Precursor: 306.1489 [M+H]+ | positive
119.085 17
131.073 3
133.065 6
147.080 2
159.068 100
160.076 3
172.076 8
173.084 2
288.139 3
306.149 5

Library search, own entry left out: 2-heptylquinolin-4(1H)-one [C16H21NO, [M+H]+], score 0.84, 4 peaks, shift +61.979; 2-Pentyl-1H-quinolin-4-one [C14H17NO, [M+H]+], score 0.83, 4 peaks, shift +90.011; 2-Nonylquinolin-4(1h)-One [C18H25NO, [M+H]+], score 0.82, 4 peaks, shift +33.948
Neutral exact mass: 305.1416
Which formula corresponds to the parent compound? C20H19NO2
Annotated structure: Cc1ccc2cccc(OCC(=O)c3ccc(C)c(C)c3)c2n1
Compound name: 1-(3,4-dimethylphenyl)-2-[(2-methyl-8-quinolinyl)oxy]ethanone
Which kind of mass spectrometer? Orbitrap ID-X
CE: NCE 45
